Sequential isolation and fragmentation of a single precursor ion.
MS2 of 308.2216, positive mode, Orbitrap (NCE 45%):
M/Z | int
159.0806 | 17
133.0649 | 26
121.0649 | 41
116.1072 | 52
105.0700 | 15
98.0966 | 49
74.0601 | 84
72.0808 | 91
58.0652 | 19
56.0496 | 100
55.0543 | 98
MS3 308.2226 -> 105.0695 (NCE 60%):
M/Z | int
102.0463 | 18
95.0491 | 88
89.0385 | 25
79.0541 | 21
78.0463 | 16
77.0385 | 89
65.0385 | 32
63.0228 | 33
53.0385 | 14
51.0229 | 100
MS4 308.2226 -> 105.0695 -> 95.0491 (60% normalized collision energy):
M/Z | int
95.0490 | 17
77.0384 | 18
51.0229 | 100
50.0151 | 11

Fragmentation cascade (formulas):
C18H30NO3+ -(C10H21NO3)-> C8H9+
adduct: [M+H]+
formula: C18H29NO3
smiles: C(O)(CNC(C)C)COc1ccc(CCOCC2CC2)cc1
name: Levobetaxolol
